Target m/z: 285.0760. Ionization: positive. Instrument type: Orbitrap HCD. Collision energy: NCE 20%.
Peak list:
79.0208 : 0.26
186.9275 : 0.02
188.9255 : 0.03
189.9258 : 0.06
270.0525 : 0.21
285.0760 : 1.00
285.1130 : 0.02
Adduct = [M+H]+
Neutral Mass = 284.0685
Formula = C16H12O5
Fragments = 270.0525 C15H10O5+
Class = O-methylated flavonoids
Smiles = COc1c(O)cc2oc(-c3ccccc3)cc(=O)c2c1O
Name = Oroxylin A
Main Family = Lamiaceae
